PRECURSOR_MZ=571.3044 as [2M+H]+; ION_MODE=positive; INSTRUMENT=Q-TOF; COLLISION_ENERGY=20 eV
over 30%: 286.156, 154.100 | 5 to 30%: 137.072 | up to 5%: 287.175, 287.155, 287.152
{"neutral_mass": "285.1477", "formula": "C16H19N3O2", "fragments": "286.156 C16H20N3O2+, 137.072 C7H9N2O+", "rdbe": "9", "groups": "amide; alcohol; benzene ring; pyrazole", "smiles": "CC(C)c1cc(C(=O)NC2c3ccccc3CC2O)n[nH]1"}
